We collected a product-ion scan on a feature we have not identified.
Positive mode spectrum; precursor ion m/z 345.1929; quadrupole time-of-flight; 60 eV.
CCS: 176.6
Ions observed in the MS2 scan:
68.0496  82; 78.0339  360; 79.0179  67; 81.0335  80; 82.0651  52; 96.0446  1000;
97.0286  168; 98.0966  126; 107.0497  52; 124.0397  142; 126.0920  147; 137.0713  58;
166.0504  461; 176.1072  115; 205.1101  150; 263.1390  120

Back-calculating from [M+H]+, 345.1929 - 1.0073 yields a neutral mass of 344.1856 Da.
The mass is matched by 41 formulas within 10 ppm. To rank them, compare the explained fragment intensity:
C11H24N10OS +0.3 ppm, 100%
C18H24N4O3 +2.3 ppm, 100%
C13H25ClN8O +4.8 ppm, 100%
C12H25N8O2P +5.3 ppm, 100%
Tied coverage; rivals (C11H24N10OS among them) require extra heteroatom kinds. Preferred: C18H24N4O3, +2.3 ppm, RDBE 9.
Assigned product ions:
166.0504 C8H8NO3+, loss of C10H17N3
126.0920 C7H12NO+, loss of C11H13N3O2
124.0397 C6H6NO2+, loss of C12H19N3O
98.0966 C6H12N+, loss of C12H13N3O3
97.0286 C5H5O2+, loss of C13H20N4O
96.0446 C5H6NO+, loss of C13H19N3O2
78.0339 C5H4N+, loss of C13H21N3O3
This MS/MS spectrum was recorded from CC(=O)NCc1ccc(C(=O)N2CCCCC2Cn2cc(C)cn2)o1, which has the formula C18H24N4O3.
